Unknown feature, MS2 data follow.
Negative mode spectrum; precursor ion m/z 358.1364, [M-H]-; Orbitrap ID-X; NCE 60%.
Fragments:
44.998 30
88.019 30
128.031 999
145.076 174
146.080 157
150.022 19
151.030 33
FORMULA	C19H19F2N3O2
RDBE	11
SMILES	Cc1ccc(N2CC(CNC(=O)Nc3c(F)cccc3F)CC2=O)cc1
